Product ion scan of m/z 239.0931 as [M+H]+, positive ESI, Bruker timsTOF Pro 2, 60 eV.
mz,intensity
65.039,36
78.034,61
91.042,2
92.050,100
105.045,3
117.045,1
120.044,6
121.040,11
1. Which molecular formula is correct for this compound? C13H10N4O
2. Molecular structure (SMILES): Cc1ccncc1-c1nc(-c2ccccn2)no1
